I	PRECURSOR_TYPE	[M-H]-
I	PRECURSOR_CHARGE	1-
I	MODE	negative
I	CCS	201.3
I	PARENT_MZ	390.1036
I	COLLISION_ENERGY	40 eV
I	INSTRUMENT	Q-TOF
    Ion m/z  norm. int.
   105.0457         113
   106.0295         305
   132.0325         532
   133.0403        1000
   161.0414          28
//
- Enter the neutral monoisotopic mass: 391.1103
- Possible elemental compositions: C15H20F3N5S2 (-0.9 ppm), C20H17N5O2S (+1.5 ppm), C15H15F2N9S (-7.8 ppm); 139 CHNOPSFCl formulas within 10 ppm
- From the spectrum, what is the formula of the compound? C20H17N5O2S
- Precursor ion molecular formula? C20H16N5O2S-
- Compute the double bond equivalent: 15
- Inferred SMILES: O=C(COc1ccc(-n2cnnn2)cc1)NC(c1ccccc1)c1cccs1
